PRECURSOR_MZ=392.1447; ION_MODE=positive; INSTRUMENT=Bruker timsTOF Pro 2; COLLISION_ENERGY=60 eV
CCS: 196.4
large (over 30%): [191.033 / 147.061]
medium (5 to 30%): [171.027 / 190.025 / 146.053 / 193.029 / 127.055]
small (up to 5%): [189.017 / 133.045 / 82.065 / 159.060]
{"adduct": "[M+H]+", "neutral_mass": "391.1366", "precursor_ion": "C19H23FN3O3S+", "fragments": "191.033 C11H8FS+; 189.017 C11H6FS+", "formula": "C19H22FN3O3S", "rdbe": "10", "groups": "amide; tertiary amine; benzene ring; pyrrolidine; thiophene; aryl fluoride", "smiles": "NC(=O)COC1CCN(CC(=O)NC(c2ccc(F)cc2)c2cccs2)C1", "name": "2-[3-(carbamoylmethoxy)pyrrolidin-1-yl]-N-[(4-fluorophenyl)(thiophen-2-yl)methyl]acetamide"}
